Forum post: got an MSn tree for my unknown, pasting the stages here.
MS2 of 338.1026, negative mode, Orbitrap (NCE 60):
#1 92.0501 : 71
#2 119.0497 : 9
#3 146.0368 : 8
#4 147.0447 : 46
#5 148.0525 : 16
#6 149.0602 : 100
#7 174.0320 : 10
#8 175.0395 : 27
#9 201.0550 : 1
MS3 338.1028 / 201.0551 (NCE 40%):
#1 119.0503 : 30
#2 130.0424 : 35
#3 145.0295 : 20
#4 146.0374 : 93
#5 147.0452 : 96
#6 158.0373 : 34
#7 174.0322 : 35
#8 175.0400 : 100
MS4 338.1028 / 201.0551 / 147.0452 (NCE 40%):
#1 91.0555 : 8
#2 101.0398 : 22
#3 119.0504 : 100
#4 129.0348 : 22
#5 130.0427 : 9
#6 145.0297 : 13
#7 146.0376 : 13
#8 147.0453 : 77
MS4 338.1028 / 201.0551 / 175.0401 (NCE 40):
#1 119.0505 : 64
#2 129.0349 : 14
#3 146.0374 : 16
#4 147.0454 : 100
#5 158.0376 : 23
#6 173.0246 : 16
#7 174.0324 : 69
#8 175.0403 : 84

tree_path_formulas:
C19H16NO5-, minus C7H7NO2 gives C12H9O3-, minus C3H2O gives C9H7O2-
C19H16NO5-, minus C7H7NO2 gives C12H9O3-, minus C2H2 gives C10H7O3-
{"adduct": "[M-H]-", "formula": "C19H17NO5", "smiles": "O=C(O)c1ccc(NC(=O)C2CC2c2ccc3c(c2)OCCO3)cc1"}
